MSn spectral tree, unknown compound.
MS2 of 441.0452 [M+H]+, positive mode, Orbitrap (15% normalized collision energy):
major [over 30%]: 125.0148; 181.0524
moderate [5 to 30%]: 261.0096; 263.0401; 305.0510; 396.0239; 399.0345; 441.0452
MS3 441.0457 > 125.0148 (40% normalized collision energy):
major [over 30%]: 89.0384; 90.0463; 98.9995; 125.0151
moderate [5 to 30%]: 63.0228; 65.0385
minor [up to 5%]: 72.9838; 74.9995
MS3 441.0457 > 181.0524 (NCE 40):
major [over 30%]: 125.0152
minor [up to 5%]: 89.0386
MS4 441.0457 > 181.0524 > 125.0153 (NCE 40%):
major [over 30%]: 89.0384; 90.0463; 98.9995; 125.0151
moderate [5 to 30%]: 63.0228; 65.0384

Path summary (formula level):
C17H18ClN4O4S2+ -(C10H12N4O4S2)-> C7H6Cl+
C17H18ClN4O4S2+ -(C8H8N2O4S2)-> C9H10ClN2+ -(C2H4N2)-> C7H6Cl+
Question: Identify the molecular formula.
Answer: C17H17ClN4O4S2
Question: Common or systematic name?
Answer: N-[(2-CHLOROPHENYL)METHYL]-2-[2-METHYL-5-(5-METHYL-1,2,4-OXADIAZOL-3-YL)THIOPHENE-3-SULFONAMIDO]ACETAMIDE
Question: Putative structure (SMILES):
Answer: Cc1nc(-c2cc(S(=O)(=O)NCC(=O)NCc3ccccc3Cl)c(C)s2)no1
